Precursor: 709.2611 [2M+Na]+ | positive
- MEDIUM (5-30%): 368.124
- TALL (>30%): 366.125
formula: C18H21N3O2S
rdbe: 10
instrument: Bruker timsTOF Pro 2
collision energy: stepped 20/40/60 eV
ccs: 264.9
